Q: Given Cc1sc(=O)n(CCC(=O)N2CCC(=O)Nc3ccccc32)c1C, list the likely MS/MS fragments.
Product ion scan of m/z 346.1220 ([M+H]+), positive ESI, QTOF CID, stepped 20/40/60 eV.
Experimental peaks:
346.1225, 6%
217.0976, 11%
184.0433, 100%
145.0764, 19%
142.0326, 17%
130.0325, 50%
121.0766, 3%
114.0377, 16%
87.0271, 3%
